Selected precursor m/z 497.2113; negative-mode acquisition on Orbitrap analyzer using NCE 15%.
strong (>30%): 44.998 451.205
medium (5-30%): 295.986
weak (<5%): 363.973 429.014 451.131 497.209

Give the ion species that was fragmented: [M+HCOO]-
Formulas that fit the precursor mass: C26H32N2O3S (-0.6 ppm), C24H26F2N6O (-1.1 ppm), C28H33ClO3 (+2.8 ppm), C15H34F2N4O7S (+3.3 ppm), C22H31F2N4O2P (-4.8 ppm); 84 CHNOPSFCl formulas within 5 ppm
Write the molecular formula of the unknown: C24H26F2N6O
Which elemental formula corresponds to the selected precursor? C25H27F2N6O3-
Putative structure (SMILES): CC(NC(=O)CCc1ccc(F)c(F)c1)c1cncc(N2CCN(c3ccccn3)CC2)n1
